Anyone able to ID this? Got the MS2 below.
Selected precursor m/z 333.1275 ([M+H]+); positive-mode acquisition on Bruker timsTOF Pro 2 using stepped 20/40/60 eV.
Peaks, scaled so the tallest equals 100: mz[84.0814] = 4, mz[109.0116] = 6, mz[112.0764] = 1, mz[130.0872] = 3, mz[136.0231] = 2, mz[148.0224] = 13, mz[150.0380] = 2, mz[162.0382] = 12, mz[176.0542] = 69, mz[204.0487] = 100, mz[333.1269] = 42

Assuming [M+H]+, what neutral mass results? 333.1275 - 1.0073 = 332.1202 Da.
Taking C17H20N2O3S from the 74 candidates at 10 ppm (+2.3 ppm error, RDBE 9).
Fragment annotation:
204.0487 C11H10NOS+, loss of C6H11NO2
176.0542 C10H10NS+, loss of C7H11NO3
162.0382 C9H8NS+, loss of C8H13NO3
148.0224 C8H6NS+, loss of C9H15NO3
84.0814 C5H10N+, loss of C12H11NO3S
Substructures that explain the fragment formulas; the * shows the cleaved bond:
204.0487 *C(=O)CCCc1nc2ccccc2s1
176.0542 *CCCc1nc2ccccc2s1
162.0382 *CCc1nc2ccccc2s1
148.0224 *Cc1nc2ccccc2s1
Identified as 1-[4-(1,3-benzothiazol-2-yl)butanoyl]-3-methylpyrrolidine-3-carboxylic acid (C17H20N2O3S); SMILES: CC1(C(=O)O)CCN(C(=O)CCCc2nc3ccccc3s2)C1
